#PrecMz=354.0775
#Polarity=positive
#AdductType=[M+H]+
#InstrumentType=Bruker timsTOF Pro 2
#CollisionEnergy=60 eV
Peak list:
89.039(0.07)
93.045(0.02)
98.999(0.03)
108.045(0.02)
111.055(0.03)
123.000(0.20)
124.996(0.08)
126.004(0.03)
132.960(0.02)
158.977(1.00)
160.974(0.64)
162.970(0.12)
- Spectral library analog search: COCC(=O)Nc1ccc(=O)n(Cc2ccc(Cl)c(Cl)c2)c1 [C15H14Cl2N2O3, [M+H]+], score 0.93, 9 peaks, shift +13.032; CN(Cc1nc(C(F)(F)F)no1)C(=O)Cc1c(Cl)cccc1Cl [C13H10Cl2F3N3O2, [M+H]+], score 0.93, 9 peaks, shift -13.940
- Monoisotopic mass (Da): 353.0698
- Which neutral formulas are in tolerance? C16H17Cl2N3O2 (+1.3 ppm), C11H19N3O6S2 (-3.7 ppm), C16H20NO2PS2 (+8.3 ppm), C13H10F3N7S (+9.0 ppm); 119 CHNOPSFCl formulas within 10 ppm
- Top-ranked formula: C16H17Cl2N3O2
- Formula, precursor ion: C16H18Cl2N3O2+
- Annotation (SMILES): c1cc(=O)n(Cc2ccc(Cl)c(Cl)c2)cc1NC(=O)CC(C)N
- What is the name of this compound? 3-amino-N-{1-[(3,4-dichlorophenyl)methyl]-6-oxo-1,6-dihydropyridin-3-yl}butanamide
